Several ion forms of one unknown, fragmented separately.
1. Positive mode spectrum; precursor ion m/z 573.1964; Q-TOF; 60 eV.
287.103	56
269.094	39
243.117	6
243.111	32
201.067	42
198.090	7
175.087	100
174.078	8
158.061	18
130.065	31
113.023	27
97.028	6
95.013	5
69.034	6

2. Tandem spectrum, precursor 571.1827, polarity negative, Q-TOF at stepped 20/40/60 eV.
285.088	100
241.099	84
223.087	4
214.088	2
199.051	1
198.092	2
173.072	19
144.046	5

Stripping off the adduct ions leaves 286.0946 from 573.1964 as [2M+H]+, 286.0950 from 571.1827 as [2M-H]-.
1. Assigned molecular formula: C15H14N2O4
2. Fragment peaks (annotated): from the [2M-H]- precursor, 285.088 C15H13N2O4-; 241.099 C14H13N2O2-; 223.087 C14H11N2O-; 173.072 C10H9N2O-; 144.046 C9H6NO-
3. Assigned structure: c12ccccc1c(CNC(=O)C1(C(=O)O)CC1)cc(=O)[nH]2
4. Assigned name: 1-{[(2-oxo-1,2-dihydroquinolin-4-yl)methyl]carbamoyl}cyclopropane-1-carboxylic acid
